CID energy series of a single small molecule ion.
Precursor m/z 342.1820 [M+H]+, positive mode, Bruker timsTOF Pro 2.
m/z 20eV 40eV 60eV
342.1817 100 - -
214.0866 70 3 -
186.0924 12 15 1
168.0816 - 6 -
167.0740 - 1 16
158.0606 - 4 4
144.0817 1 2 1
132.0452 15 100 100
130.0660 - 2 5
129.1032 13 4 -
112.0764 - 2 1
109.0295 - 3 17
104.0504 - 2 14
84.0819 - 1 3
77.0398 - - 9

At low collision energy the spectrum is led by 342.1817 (C19H24N3O3+); at high energy, 132.0452 (C8H6NO+) takes over.
{"fragments": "214.0866 C13H12NO2+; 186.0924 C12H12NO+; 167.0740 C12H9N+; 132.0452 C8H6NO+; 129.1032 C6H13N2O+; 109.0295 C6H5O2+; 104.0504 C7H6N+", "formula": "C19H23N3O3", "smiles": "Cc1ccoc1C(=O)Nc1ccccc1CN1CCCC(C(N)=O)C1"}
